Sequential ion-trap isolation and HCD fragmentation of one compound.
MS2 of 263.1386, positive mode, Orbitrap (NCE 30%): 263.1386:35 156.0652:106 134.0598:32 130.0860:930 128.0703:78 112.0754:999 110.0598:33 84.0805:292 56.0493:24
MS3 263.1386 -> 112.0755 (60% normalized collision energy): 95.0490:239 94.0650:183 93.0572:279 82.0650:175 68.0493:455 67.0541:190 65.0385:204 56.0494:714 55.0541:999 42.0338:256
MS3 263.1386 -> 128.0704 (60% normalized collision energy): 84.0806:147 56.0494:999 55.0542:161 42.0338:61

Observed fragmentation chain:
C14H19N2O3+ -(C8H9NO2)-> C6H10NO+
C14H19N2O3+ -(C8H9NO)-> C6H10NO2+
Ion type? [M+H]+. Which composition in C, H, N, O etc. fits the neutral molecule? C14H18N2O3. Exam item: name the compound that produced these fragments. 1-[(3-methylphenyl)carbamoyl]piperidine-4-carboxylic acid. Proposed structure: Cc1cccc(NC(=O)N2CCC(C(=O)O)CC2)c1.
